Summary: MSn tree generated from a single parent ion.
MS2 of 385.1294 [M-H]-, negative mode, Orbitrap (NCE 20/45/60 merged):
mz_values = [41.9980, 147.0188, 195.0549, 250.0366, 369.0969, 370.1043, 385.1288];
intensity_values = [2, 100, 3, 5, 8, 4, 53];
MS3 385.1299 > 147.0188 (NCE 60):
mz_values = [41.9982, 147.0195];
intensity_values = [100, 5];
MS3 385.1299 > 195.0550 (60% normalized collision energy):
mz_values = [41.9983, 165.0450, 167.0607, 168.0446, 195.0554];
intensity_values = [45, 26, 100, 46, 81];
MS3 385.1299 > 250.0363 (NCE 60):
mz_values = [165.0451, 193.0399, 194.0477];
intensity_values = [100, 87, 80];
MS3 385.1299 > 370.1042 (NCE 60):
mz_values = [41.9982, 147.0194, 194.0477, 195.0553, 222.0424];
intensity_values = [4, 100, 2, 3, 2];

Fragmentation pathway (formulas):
C22H17N4O3- -(C10H10N2O2)-> C12H7N2O-
formula: C22H18N4O3
smiles: c1cnc2c(c1)C(=O)N(c1cccc(C(=O)Nc3ccc(N(C)C)cc3)c1)C2=O
